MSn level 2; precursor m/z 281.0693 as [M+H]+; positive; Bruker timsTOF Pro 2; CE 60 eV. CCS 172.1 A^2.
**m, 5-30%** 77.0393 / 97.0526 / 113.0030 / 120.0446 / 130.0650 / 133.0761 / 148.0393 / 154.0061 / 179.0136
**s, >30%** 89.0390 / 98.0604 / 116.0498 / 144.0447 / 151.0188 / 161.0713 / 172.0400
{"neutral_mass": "280.0615", "precursor_ion": "C13H14ClN2O3+", "fragments": "120.0446 C7H6NO+, 98.0604 C5H8NO+, 89.0390 C7H5+", "formula": "C13H13ClN2O3", "groups": "amide; methoxy; benzene ring; aryl chloride", "smiles": "COc1cc(NC(=O)c2oc(C)nc2C)ccc1Cl"}
